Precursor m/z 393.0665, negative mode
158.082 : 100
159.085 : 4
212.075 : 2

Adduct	[M-H]-
Neutral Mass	394.0754
Formula	C18H19ClN2O4S
Smiles	O=C(O)CN(C(=O)Cc1csc(-c2ccccc2Cl)n1)C1CCOCC1
Instrument	Bruker timsTOF Pro 2
Collision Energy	40 eV
Ccs	198.8
